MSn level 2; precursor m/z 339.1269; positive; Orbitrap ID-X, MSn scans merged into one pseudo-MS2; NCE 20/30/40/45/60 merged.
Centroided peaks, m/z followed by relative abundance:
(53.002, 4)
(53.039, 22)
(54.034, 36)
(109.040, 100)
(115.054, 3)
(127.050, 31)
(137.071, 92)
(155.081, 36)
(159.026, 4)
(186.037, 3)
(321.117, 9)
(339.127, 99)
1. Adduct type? [M+H]+
2. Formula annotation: C18H18N4OS
3. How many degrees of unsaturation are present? 12
4. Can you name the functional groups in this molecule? amide; benzene ring; pyrazole; thiazole
5. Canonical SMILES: CCn1nc(C(=O)Nc2nc3c(s2)CCc2ccccc2-3)cc1C
